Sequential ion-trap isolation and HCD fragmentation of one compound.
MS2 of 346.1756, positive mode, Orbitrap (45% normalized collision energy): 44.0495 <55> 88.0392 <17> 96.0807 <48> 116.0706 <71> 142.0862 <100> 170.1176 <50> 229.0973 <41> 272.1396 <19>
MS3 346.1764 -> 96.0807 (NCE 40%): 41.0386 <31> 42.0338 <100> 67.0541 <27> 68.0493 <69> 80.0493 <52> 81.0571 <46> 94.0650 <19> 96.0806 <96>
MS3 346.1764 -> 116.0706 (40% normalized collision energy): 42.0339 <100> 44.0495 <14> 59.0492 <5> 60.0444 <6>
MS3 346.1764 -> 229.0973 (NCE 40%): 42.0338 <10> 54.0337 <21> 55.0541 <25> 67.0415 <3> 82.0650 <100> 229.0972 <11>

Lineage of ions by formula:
C18H24N3O4+ -(C12H14N2O4)-> C6H10N+
C18H24N3O4+ -(C13H14N2O2)-> C5H10NO2+
C18H24N3O4+ -(C5H11NO2)-> C13H13N2O2+
Precursor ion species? [M+H]+
Anyone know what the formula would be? C18H23N3O4
SMILES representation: CCOC(=O)CN1CCC(N2CC(=O)N(c3ccccc3)C2=O)CC1
